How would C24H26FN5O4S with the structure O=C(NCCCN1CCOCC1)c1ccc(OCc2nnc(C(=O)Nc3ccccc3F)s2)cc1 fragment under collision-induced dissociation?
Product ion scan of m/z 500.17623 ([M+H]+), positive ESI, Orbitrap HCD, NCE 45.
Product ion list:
+++ [>30%]: 217.09710,356.04954 | ++ [5-30%]: 413.10768,177.07840,160.03925 | + [<5%]: 121.02825,150.03492,128.10689,304.16574,164.05063,264.14653,139.00130
